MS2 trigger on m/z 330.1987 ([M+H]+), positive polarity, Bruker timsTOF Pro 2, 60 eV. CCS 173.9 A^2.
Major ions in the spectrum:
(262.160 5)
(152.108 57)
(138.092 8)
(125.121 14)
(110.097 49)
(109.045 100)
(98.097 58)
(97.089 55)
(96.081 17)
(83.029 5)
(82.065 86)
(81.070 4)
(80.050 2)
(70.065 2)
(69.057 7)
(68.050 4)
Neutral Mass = 329.1903
Precursor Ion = C19H25FN3O+
Fragments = 152.108 C9H14NO+; 109.045 C7H6F+; 98.097 C6H12N+; 97.089 C6H11N+; 82.065 C5H8N+
Diagnostic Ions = 109.045 = fluorobenzyl
Formula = C19H24FN3O
Rdbe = 9
Groups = amide; benzene ring; piperidine; pyrazole; aryl fluoride
Smiles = c1cc(F)cc(CC(C)C(=O)N2CCCCC2Cn2cccn2)c1
Name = 3-(3-fluorophenyl)-2-methyl-1-{2-[(1H-pyrazol-1-yl)methyl]piperidin-1-yl}propan-1-one
